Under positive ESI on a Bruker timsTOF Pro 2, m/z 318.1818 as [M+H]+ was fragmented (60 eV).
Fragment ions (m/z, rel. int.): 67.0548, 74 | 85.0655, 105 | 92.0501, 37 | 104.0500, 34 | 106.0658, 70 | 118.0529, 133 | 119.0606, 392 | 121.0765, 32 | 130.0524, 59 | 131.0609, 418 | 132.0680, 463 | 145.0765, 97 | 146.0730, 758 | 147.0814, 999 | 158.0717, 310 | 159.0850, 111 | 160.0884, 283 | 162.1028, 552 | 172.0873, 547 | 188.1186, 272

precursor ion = C17H24N3O3+
formula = C17H23N3O3
rdbe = 8
smiles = CC(OCC1CCCO1)C(=O)N(C)c1nc2ccccc2n1C
